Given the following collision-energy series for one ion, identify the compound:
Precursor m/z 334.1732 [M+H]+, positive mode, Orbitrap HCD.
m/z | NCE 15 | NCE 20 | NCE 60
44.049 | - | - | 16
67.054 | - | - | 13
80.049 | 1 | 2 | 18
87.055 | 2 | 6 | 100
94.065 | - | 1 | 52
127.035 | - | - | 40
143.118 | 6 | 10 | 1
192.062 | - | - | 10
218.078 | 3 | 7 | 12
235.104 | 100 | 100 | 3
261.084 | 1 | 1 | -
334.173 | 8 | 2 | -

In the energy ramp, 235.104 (C13H13F2N2+) starts as the base peak and 87.055 (C3H7N2O+) ends as it.
Annotated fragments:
235.104 C13H13F2N2+, 218.078 C13H10F2N+, 192.062 C11H8F2N+, 127.035 C7H5F2+, 94.065 C6H8N+, 87.055 C3H7N2O+, 80.049 C5H6N+, 44.049 C2H6N+
Elemental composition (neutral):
C18H21F2N3O
Annotated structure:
CC(C)(C)NC(=O)N1CCn2cccc2C1c1ccc(F)c(F)c1
